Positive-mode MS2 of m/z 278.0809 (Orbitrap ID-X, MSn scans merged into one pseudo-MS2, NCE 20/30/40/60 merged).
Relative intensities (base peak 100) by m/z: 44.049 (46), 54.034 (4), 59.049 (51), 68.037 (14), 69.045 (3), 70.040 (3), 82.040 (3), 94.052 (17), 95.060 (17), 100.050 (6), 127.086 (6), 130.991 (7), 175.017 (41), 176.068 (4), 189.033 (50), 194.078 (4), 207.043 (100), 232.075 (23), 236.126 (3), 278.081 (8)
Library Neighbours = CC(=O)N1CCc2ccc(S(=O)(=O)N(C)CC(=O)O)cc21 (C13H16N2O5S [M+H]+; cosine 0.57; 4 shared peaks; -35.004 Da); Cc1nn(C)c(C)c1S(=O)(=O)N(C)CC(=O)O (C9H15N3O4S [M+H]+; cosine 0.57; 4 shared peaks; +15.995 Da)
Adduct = [M+H]+
Formula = C9H15N3O5S
Fragments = 189.033 C6H9N2O3S+; 59.049 C3H7O+; 44.049 C2H6N+
Rdbe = 4
Smiles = COCCn1cc(S(=O)(=O)N(C)CC(=O)O)cn1
